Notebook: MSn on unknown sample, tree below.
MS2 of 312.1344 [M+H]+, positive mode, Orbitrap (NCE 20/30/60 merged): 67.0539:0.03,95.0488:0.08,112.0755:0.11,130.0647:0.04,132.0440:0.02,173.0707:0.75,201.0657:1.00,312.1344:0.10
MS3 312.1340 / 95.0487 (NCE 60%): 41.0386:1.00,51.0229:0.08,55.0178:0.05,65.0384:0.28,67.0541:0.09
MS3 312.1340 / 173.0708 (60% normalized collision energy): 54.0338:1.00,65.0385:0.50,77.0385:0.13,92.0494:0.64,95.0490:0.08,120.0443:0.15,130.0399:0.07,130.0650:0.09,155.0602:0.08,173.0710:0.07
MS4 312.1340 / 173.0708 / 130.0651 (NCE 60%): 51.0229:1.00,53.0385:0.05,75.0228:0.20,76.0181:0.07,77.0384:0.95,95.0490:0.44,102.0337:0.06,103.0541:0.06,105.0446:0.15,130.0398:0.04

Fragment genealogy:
C17H18N3O3+, minus C11H11N3O2 gives C6H7O+
C17H18N3O3+, minus C7H9NO2 gives C10H9N2O+, minus CHNO gives C9H8N+
FORMULA	C17H17N3O3
SMILES	c1ccoc1CCNC(=O)CCc1nc(=O)c2ccccc2[nH]1
